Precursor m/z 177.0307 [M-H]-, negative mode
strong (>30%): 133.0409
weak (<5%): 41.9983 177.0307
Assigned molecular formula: C8H6N2O3. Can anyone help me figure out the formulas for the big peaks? 133.0409 C7H5N2O-. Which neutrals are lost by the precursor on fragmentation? CO2 (carbon dioxide) to 133.0409. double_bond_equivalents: 7. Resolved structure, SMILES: n1c(O)cn2cc(C(=O)O)ccc12. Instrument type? Orbitrap ID-X. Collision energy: NCE 20%.
